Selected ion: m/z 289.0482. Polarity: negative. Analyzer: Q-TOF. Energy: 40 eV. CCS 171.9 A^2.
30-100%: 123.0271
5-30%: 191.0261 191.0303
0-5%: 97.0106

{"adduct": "[M-H]-", "formula": "C14H14N2OS2", "smiles": "O=C(Nc1nc(C2CC2)cs1)c1sccc1C1CC1"}
